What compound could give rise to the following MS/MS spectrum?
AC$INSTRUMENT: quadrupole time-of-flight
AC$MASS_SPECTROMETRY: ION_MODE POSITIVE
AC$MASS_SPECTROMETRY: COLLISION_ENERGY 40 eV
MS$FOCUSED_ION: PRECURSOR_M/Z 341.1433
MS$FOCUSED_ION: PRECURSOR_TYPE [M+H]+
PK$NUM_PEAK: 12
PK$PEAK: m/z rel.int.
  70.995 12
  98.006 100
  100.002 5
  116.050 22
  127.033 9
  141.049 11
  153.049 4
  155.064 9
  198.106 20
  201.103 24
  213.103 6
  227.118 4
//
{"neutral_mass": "340.1358", "precursor_ion": "C18H21N4OS+", "fragments": "201.103 C12H13N2O+; 198.106 C9H16N3S+; 141.049 C6H9N2S+; 116.050 C8H6N+; 98.006 C4H4NS+", "formula": "C18H20N4OS", "rdbe": "11", "name": "4-(2-oxo-2-{4-[(1,3-thiazol-4-yl)methyl]-1,4-diazepan-1-yl}ethyl)benzonitrile", "smiles": "N#Cc1ccc(CC(=O)N2CCCN(Cc3cscn3)CC2)cc1"}
